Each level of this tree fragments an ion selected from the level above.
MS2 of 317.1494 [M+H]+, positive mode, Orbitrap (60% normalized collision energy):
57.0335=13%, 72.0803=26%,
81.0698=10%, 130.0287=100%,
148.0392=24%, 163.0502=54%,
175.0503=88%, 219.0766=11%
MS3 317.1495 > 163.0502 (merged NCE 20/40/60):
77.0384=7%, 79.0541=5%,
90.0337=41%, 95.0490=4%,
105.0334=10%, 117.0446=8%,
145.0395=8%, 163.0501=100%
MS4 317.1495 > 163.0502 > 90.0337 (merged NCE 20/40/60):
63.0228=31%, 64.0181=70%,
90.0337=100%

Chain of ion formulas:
C17H21N2O4+ -(C9H14O2)-> C8H7N2O2+
Q: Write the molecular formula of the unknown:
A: C17H20N2O4
Q: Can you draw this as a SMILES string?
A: O=c1c2ccccc2c(=O)[nH]n1CC1COC2(CCCCC2)O1
